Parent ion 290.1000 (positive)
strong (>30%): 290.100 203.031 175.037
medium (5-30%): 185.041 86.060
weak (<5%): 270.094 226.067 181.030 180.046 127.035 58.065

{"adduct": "[M+H]+", "formula": "C13H14F3NO3", "precursor_ion": "C13H15F3NO3+", "fragments": "270.094 C13H14F2NO3+, 203.031 C9H6F3O2+, 185.041 C9H7F2O2+, 175.037 C8H6F3O+, 86.060 C4H8NO+", "neutral_losses": "FH (hydrogen fluoride) to 270.094; C4H9NO (morpholine) to 203.031", "smiles": "O=C(O)c1ccc(CN2CCOCC2)c(C(F)(F)F)c1", "instrument": "Orbitrap ID-X", "collision_energy": "stepped or merged NCE 20/45/60"}
